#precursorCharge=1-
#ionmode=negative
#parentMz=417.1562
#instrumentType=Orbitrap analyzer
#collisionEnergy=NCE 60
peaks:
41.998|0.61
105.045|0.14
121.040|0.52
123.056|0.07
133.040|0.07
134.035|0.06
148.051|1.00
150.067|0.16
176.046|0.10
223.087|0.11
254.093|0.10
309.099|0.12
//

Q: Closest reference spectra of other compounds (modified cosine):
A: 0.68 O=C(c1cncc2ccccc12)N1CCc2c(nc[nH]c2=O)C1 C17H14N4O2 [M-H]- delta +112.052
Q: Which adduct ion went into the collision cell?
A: [M-H]-
Q: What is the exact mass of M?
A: 418.1641
Q: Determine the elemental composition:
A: C23H22N4O4
Q: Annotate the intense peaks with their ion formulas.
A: 150.067 C7H8N3O-; 148.051 C7H6N3O-; 121.040 C6H5N2O-; 105.045 C6H5N2-; 41.998 CNO-
Q: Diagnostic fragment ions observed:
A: 41.998 = cyanate
Q: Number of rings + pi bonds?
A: 15
Q: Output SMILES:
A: O=C(NCc1ccc(C(=O)N2CCc3c(nc[nH]c3=O)C2)cc1)OCc1ccccc1
